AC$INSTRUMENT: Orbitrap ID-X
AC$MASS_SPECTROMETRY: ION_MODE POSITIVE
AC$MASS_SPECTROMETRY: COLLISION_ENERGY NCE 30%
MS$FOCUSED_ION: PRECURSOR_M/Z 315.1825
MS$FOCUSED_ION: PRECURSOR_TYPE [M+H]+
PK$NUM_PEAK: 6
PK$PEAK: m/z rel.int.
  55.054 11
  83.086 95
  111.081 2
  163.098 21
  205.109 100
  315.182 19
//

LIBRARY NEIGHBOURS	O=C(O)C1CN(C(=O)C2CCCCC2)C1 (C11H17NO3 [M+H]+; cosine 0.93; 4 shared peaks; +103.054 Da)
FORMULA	C17H22N4O2
FRAGMENTS	205.109 C10H13N4O+; 163.098 C8H11N4+; 83.086 C6H11+; 55.054 C4H7+
SMILES	Cc1cc(C)c(-c2noc(C)n2)c(NC(=O)C2CCCCC2)n1
NAME	N-[4,6-DIMETHYL-3-(5-METHYL-1,2,4-OXADIAZOL-3-YL)PYRIDIN-2-YL]CYCLOHEXANECARBOXAMIDE
